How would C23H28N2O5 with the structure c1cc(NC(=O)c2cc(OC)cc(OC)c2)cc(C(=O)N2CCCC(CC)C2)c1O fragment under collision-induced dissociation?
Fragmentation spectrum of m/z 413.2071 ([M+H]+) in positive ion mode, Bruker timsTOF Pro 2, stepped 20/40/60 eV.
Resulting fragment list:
107.0497 0.02
114.1283 0.17
122.0368 0.07
137.0603 0.12
165.0554 0.34
300.0878 0.33
413.2093 1.00
Ion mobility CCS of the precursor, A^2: 206.4
